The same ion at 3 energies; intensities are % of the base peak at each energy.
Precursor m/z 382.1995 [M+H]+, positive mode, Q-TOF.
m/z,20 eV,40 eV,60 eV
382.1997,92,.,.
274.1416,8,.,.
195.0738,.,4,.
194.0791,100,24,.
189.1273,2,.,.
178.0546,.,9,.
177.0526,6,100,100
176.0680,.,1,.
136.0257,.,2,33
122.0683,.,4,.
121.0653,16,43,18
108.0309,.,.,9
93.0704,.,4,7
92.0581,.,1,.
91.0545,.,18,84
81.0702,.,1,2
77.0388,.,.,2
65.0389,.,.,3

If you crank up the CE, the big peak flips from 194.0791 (C6H8N7O+) to 177.0526 (C6H5N6O+).
{"fragments": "194.0791 C6H8N7O+, 177.0526 C6H5N6O+, 121.0653 C8H9O+, 91.0545 C7H7+", "formula": "C19H23N7O2", "smiles": "COc1ccccc1C1(CNC(=O)c2nc(C)n(-c3nnc[nH]3)n2)CCCC1", "name": "N-{[1-(2-methoxyphenyl)cyclopentyl]methyl}-5-methyl-1-(4H-1,2,4-triazol-3-yl)-1H-1,2,4-triazole-3-carboxamide"}
